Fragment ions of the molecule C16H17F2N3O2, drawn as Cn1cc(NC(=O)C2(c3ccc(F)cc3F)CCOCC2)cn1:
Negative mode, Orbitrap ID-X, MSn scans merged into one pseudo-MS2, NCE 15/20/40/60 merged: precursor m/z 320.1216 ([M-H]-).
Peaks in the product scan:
mz,intensity
189.0595,2
220.0780,8
300.1153,100
